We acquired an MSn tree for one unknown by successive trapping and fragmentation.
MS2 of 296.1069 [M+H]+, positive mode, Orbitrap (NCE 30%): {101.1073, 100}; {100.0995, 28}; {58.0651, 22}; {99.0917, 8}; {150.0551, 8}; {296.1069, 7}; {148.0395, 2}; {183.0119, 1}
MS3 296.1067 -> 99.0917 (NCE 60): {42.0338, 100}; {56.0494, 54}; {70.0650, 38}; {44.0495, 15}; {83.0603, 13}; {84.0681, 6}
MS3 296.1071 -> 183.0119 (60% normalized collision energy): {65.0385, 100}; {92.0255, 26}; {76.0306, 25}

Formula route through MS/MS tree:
C13H18N3O3S+ -(C8H7NO3S)-> C5H11N2+
Question: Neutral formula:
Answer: C13H17N3O3S
Question: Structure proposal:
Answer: CN1CCN(S(=O)(=O)Cc2noc3ccccc23)CC1
